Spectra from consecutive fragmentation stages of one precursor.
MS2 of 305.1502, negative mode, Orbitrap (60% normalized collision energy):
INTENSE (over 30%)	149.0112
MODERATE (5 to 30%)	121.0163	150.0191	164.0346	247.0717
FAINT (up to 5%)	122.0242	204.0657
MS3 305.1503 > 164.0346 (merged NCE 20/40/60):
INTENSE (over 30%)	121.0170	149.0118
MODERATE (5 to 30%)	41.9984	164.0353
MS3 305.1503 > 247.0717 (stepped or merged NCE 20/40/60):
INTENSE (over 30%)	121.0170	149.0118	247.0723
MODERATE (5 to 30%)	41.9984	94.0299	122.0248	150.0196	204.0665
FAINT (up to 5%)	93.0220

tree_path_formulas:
C16H21N2O4- -(C8H15NO)-> C8H6NO3-
C16H21N2O4- -(C4H10)-> C12H11N2O4-
Q: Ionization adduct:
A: [M-H]-
Q: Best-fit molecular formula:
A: C16H22N2O4
Q: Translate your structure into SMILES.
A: C1CC(=O)NC(C(=O)Nc2ccc(OC(C)C)c(OC)c2)C1
